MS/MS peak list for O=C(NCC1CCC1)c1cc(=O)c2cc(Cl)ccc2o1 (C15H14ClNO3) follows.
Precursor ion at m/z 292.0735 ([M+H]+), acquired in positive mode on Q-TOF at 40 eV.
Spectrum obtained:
111.001:7 118.042:3 125.016:20 154.990:4 181.006:100 197.001:6 209.037:10 224.011:6 236.048:7 264.043:11 292.073:4
